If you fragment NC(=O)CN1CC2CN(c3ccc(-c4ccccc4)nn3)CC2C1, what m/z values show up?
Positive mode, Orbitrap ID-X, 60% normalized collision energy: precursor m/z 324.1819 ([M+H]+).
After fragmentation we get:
         m/e         Int.   annotation
--------------------------------------
     42.0338            2       C2H4N+
     44.0495            4       C2H6N+
     58.0650          100       C3H8N+
     94.0650            5       C6H8N+
     96.0806            3      C6H10N+
    108.0807           13      C7H10N+
    157.0760           12     C10H9N2+
    184.0870           11    C11H10N3+
    198.1026            8    C12H12N3+
    200.1183            4    C12H14N3+
    222.1028            3    C14H12N3+
    236.1183           10    C15H14N3+
